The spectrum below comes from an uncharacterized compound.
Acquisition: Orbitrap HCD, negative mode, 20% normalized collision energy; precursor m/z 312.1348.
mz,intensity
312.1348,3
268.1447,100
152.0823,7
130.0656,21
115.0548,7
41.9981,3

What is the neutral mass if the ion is [M-H]-? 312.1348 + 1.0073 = 313.1421 Da.
Searched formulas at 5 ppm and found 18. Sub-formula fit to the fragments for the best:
C17H19N3O3 -1.8 ppm, 100%
C8H21FN7O3P -2.2 ppm, 100%
C9H21ClFN7O2 -2.7 ppm, 75%
Tie-break: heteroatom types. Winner C17H19N3O3 (-1.8 ppm, RDBE 10); runner-up C8H21FN7O3P needs more element kinds.
The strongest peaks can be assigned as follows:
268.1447 C16H18N3O-, loss of carbon dioxide (CO2)
152.0823 C7H10N3O-, loss of C10H8O2
130.0656 C9H8N-, loss of C8H10N2O3
115.0548 C9H7-, loss of C8H11N3O3
41.9981 CNO-, loss of C16H18N2O2; cyanate
Annotation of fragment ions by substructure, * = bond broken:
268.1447 *C1CC(NC(=O)Cc2ccn(CC)n2)c2ccccc21
152.0823 *NC(=O)Cc1ccn(CC)n1
130.0656 *NC1CC(*)c2ccccc21
115.0548 *C1CC(*)c2ccccc21
Formula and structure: C17H19N3O3; CCn1ccc(CC(=O)NC2CC(C(=O)O)c3ccccc32)n1
